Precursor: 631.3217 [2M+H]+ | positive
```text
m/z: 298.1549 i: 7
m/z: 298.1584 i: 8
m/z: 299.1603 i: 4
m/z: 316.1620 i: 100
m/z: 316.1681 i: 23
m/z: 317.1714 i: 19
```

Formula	C17H21N3O3
Precursor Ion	C34H43N6O6+
Smiles	O=C(NCc1cccc(CO)c1)C1CCCOC1c1cn[nH]c1
Name	(2R,3R)-N-{[3-(hydroxymethyl)phenyl]methyl}-2-(1H-pyrazol-4-yl)oxane-3-carboxamide
Instrument	Bruker timsTOF Pro 2
Collision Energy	20 eV
Ccs	238.8
